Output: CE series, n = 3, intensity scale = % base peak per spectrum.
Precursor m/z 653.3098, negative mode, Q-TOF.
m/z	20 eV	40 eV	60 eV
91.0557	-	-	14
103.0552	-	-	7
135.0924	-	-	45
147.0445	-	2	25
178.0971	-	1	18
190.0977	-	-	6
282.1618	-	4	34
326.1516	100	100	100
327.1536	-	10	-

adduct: [2M-H]-
fragments: 326.1516 C18H20N3O3-, 282.1618 C17H20N3O-, 178.0971 C9H12N3O-, 147.0445 C9H7O2-, 135.0924 C8H11N2-, 91.0557 C7H7-
formula: C18H21N3O3
smiles: CC1CCn2ncc(C(=O)NC(Cc3ccccc3)C(=O)O)c2C1
name: (2R)-2-({5-methyl-4H,5H,6H,7H-pyrazolo[1,5-a]pyridin-3-yl}formamido)-3-phenylpropanoic acid
